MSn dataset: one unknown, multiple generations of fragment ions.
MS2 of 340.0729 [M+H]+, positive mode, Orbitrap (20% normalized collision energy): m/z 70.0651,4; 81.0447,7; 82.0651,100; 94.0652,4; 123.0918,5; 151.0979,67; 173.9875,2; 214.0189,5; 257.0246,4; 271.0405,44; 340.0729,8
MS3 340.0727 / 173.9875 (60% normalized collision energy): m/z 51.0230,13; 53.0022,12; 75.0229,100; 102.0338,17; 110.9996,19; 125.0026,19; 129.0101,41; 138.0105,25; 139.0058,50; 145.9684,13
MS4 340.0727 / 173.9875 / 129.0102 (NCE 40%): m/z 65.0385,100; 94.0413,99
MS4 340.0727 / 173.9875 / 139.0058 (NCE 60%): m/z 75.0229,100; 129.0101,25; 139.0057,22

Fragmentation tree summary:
C14H16Cl2N5O+, minus C7H10N4O gives C7H6Cl2N+
{"formula": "C14H15Cl2N5O", "smiles": "c1cnnn1C1CCN(CC(=O)Nc2ccc(Cl)cc2Cl)C1"}
